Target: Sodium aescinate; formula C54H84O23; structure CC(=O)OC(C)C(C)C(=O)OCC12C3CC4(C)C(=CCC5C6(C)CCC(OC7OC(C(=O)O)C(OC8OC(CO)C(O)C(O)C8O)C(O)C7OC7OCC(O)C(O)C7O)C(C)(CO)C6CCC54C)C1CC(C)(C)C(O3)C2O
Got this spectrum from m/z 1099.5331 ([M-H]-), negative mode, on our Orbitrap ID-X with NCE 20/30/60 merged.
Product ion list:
mz:
59.0133; 71.0133; 85.0288; 89.0237; 95.0132; 99.0444; 101.0238; 113.0237; 119.0345; 139.0029; 179.0553
I:
57; 66; 89; 100; 31; 28; 67; 73; 49; 61; 19
